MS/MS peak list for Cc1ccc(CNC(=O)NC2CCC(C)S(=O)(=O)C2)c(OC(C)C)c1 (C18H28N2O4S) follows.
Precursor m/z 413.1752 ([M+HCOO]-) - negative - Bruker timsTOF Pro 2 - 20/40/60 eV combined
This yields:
367.1696 999 C18H27N2O4S-
413.1725 276
78.9850 183 CH3O2S-
221.1297 183 C12H17N2O2-
136.0772 92 C8H10NO-
179.0818 73 C9H11N2O2-
325.1235 51 C15H21N2O4S-
145.0326 47 C6H9O2S-
162.0565 30 C9H8NO2-
161.0735 21 C9H9N2O-
247.1549 20
Collision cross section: 217.6
